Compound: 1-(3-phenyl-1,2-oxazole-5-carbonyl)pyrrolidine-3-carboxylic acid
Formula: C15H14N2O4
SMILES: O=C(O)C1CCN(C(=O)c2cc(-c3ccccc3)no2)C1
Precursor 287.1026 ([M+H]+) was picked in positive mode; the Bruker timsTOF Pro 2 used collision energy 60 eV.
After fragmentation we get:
77.0392	100	C6H5+
89.0390	30
116.0497	35	C8H6N+
144.0456	20	C9H6NO+
Ion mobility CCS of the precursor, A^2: 168.5
